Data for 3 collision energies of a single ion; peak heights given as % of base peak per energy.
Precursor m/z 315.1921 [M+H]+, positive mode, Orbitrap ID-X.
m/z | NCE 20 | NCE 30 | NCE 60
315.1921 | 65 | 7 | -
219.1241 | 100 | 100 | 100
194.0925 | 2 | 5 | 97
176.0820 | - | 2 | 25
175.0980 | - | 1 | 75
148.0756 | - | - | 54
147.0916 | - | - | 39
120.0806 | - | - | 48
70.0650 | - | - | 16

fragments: 219.1241 C11H15N4O+, 176.0820 C9H10N3O+, 175.0980 C9H11N4+, 70.0650 C4H8N+
formula: C16H22N6O
smiles: Cc1cc(C)n(CCNC(=O)c2ccc(N3CCCC3)nn2)n1
